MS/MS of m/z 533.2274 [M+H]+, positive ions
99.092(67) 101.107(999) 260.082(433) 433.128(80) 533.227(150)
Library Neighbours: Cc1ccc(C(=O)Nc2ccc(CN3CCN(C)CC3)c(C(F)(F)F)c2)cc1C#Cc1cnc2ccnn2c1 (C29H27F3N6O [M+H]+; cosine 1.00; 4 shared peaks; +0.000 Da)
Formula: C29H27F3N6O
Fragments: 433.128 C24H16F3N4O+; 260.082 C16H10N3O+; 101.107 C5H13N2+; 99.092 C5H11N2+
Rdbe: 18
Smiles: Cc1ccc(C(=O)Nc2ccc(CN3CCN(C)CC3)c(C(F)(F)F)c2)cc1C#Cc1cnc2[nH]ncc2c1
Instrument: Orbitrap ID-X
Collision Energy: NCE 20%
